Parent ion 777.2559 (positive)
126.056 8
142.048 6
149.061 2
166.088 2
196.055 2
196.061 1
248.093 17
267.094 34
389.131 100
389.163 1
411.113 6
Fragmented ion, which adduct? [2M+H]+. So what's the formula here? C20H18F2N2O4. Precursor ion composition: C40H37F4N4O8+. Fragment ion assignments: 267.094 C13H13F2N2O2+. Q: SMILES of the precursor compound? C(=O)(C1CC(=O)N(c2c(F)cccc2F)C1)N1CCOc2cc(O)ccc2C1. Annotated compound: 1-(2,6-difluorophenyl)-4-(8-hydroxy-2,3,4,5-tetrahydro-1,4-benzoxazepine-4-carbonyl)pyrrolidin-2-one. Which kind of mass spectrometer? Bruker timsTOF Pro 2. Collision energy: 20/40/60 eV combined. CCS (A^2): 260.9.
